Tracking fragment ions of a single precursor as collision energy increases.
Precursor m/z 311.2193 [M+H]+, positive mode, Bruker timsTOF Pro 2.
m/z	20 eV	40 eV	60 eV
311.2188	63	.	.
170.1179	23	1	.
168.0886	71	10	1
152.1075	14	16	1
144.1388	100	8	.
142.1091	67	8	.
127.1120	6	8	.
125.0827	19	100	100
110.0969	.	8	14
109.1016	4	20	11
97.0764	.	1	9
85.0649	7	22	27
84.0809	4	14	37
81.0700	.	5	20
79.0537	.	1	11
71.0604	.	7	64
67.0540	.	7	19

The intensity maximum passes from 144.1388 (C8H18NO+) at low energy to 125.0827 (C5H9N4+) at high energy.
1. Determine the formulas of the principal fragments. 170.1179 C9H16NO2+; 168.0886 C6H10N5O+; 152.1075 C9H14NO+; 144.1388 C8H18NO+; 142.1091 C5H12N5+; 125.0827 C5H9N4+; 110.0969 C7H12N+; 109.1016 C8H13+
2. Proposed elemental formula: C14H26N6O2
3. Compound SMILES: CN(C)c1nnc(CNC(=O)N2CCCC2(C)CCCO)[nH]1
